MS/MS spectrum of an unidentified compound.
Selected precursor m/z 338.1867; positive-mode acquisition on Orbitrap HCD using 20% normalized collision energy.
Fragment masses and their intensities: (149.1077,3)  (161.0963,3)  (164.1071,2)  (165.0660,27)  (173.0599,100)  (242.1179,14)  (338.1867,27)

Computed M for [M+H]+: 338.1867 - 1.0073 = 337.1794
Only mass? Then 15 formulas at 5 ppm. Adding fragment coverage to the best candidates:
C12H25ClFN7O +0.3 ppm, 76%
C20H23N3O2 +1.2 ppm, 100%
C17H24FN3O3 -2.2 ppm, 91%
C10H21F2N9O2 +2.4 ppm, 82%
Highest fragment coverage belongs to C20H23N3O2, which deviates by +1.2 ppm and has RDBE 11.
Fragment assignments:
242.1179 C15H16NO2+, loss of C5H8N2
173.0599 C11H9O2+, loss of C9H15N3
Proposed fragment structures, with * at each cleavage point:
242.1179 *C1CCCN1C(=O)c1coc2ccc(CC)cc12
173.0599 *C(=O)c1coc2ccc(CC)cc12
Best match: Cc1nn(C)cc1C1CCCN1C(=O)c1coc2ccc(CC)cc12 [C20H23N3O2]
